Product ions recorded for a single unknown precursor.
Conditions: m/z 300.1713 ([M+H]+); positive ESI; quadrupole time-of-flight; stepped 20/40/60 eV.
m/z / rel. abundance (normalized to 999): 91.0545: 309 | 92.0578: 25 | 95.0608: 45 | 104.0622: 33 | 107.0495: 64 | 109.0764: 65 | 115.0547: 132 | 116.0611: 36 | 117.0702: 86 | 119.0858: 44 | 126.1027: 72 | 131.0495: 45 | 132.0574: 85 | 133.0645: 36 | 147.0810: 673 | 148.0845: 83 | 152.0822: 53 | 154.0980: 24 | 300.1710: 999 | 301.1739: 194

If [M+H]+ is correct, the neutral compound is 300.1713 - 1.0073 = 299.1640 Da.
The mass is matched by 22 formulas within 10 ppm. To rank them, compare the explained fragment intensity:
C17H21N3O2 +2.2 ppm, 85%
C10H18FN9O +7.3 ppm, 84%
C14H22FN3O3 -1.7 ppm, 81%
C12H22ClN7 +5.0 ppm, 77%
C14H25N3O2S -9.1 ppm, 77%
C17H21N3O2 was retained as the molecular formula: +2.2 ppm, RDBE 9, best fragment agreement.
So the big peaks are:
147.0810 C10H11O+, loss of C7H11N3O
132.0574 C7H6N3+, loss of C10H16O2
117.0702 C9H9+, loss of C8H13N3O2
115.0547 C9H7+, loss of C8H15N3O2
91.0545 C7H7+, loss of C10H15N3O2; benzyl/tropylium
Candidate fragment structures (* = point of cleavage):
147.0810 *C1CCc2ccc(OC)cc21
117.0702 *c1ccc2c(c1)C(*)CC2
115.0547 *c1ccc2c(c1)C(*)CC2
Structure: CCc1nn(C)cc1NC(=O)C1CCc2ccc(OC)cc21 (C17H21N3O2).
